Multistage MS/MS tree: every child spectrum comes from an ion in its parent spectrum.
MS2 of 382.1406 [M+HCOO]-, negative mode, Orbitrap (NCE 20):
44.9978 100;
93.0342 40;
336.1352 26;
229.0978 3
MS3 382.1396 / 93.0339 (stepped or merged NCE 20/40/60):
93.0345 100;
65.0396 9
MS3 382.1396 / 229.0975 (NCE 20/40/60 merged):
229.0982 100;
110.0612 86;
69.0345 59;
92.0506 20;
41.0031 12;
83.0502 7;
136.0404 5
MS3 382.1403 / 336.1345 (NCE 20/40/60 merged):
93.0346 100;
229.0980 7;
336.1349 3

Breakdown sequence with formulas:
C20H20N3O5-, minus C14H15N3O4 gives C6H5O-
C20H20N3O5-, minus C7H7NO3 gives C13H13N2O2-
C20H20N3O5-, minus CH2O2 gives C19H18N3O3-
What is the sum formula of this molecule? C19H19N3O3. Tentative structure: Cc1noc(C)c1CC(=O)NCc1cccnc1Oc1ccccc1. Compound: 2-(3,5-DIMETHYL-1,2-OXAZOL-4-YL)-N-[(2-PHENOXYPYRIDIN-3-YL)METHYL]ACETAMIDE.
